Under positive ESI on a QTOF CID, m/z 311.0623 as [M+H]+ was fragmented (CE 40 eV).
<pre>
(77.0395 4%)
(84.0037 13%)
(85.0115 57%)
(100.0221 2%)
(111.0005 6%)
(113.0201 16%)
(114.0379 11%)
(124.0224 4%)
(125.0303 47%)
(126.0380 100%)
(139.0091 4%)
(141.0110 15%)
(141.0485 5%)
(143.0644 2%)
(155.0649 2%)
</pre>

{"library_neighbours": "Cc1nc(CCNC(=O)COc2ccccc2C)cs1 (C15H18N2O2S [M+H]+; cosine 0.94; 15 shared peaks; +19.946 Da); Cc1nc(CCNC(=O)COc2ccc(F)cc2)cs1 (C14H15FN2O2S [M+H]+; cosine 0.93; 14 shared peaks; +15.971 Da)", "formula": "C14H15ClN2O2S", "fragments": "141.0485 C6H9N2S+; 126.0380 C6H8NS+; 125.0303 C6H7NS+; 114.0379 C5H8NS+; 77.0395 C6H5+", "diagnostic_ions": "77.0395 = phenyl", "rdbe": "8", "smiles": "Cc1nc(CCNC(=O)COc2ccccc2Cl)cs1"}
